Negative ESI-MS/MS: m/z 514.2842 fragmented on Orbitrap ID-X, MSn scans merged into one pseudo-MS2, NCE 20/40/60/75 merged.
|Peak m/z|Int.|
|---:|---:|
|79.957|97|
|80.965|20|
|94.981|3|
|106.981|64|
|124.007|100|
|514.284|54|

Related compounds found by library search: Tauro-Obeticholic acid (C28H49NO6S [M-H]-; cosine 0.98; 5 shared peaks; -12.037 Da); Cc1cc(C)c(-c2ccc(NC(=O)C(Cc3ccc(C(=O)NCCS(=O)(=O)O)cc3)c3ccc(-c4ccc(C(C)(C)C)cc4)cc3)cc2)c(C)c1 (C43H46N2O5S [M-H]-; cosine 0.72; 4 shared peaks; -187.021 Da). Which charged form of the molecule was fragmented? [M-H]-. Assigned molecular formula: C26H45NO7S. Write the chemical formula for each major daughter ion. 124.007 C2H6NO3S-; 106.981 C2H3O3S-; 80.965 HO3S-; 79.957 O3S-. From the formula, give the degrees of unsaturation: 5. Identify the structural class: Lipids and lipid-like molecules > Steroids and steroid derivatives. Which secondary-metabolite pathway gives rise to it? Terpenoids / Steroids. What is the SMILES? C1C(O)C2C(CC(O)C3(C)C(C(C)CCC(=O)NCCS(=O)(=O)O)CCC23)C2(C)CCC(O)CC12. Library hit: Taurocholic acid. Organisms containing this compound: Homo sapiens.
